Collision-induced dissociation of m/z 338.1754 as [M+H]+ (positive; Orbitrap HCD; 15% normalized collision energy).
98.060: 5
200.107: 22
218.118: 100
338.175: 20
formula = C21H23NO3
fragments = 218.118 C13H16NO2+, 200.107 C13H14NO+, 98.060 C5H8NO+
smiles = CN1C(CC(=O)c2ccccc2)CC(O)C1CC(=O)c1ccccc1
